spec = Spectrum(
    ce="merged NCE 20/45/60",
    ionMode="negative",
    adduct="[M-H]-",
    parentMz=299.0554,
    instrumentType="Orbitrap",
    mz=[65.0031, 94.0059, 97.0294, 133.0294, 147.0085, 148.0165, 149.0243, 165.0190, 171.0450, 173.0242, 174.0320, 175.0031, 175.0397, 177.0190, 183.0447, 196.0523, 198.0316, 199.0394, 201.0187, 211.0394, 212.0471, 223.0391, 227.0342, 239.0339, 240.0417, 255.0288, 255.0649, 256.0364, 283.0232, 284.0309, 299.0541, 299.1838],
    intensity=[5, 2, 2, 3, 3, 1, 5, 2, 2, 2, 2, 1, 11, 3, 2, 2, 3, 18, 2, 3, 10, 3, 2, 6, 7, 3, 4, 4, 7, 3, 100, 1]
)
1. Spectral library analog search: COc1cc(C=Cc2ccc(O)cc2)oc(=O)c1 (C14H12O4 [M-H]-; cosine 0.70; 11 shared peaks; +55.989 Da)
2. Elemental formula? C16H12O6
3. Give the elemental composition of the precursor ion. C16H11O6-
4. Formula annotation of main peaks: 283.0232 C15H7O6-; 240.0417 C14H8O4-; 239.0339 C14H7O4-; 175.0397 C10H7O3-; 149.0243 C8H5O3-
5. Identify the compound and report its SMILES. COc1cc(O)cc2occ(-c3ccc(O)cc3O)c(=O)c12
6. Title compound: Barpisoflavone A
7. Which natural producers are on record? Phaseolus coccineus, Lupinus luteus
